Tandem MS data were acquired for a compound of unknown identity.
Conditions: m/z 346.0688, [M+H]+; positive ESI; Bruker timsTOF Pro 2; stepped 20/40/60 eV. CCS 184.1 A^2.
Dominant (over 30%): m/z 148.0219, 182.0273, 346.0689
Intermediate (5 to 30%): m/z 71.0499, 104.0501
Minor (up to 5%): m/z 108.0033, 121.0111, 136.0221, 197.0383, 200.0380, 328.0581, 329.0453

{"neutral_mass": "345.0606", "precursor_ion": "C16H16N3O2S2+", "formula": "C16H15N3O2S2", "groups": "amide, benzene ring, thiazole", "smiles": "O=C(NCc1nc2ccccc2s1)c1csc(C2CCCO2)n1"}
